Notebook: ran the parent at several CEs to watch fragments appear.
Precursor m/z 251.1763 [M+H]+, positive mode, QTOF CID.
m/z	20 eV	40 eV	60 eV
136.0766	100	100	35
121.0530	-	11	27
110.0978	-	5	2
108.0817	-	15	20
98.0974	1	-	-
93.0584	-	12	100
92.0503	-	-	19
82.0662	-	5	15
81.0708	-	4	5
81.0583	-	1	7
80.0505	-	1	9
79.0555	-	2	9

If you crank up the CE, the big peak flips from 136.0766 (C8H10NO+) to 93.0584 (C6H7N+).
Exercise: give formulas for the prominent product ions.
136.0766 C8H10NO+; 121.0530 C7H7NO+; 108.0817 C7H10N+; 93.0584 C6H7N+; 92.0503 C6H6N+; 82.0662 C5H8N+
Based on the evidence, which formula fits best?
C14H22N2O2
Proposed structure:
c1(C(=O)NC2CCC(CO)C2)ccn(C)c1CC
